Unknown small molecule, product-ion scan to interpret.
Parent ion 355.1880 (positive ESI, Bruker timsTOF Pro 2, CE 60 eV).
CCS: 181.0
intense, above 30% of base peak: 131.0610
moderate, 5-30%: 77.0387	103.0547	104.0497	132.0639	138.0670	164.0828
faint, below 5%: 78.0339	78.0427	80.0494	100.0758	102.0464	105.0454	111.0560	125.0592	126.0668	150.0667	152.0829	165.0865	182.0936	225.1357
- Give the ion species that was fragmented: [M+H]+
- Fragment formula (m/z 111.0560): C5H7N2O+
- From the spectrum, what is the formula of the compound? C18H22N6O2
- Identify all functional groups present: tertiary amine; aniline nitrogen; benzene ring; morpholine; pyrazole
- What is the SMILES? Cn1ccnc(NCC2CN(Cc3ccc4cn[nH]c4c3)CCO2)c1=O
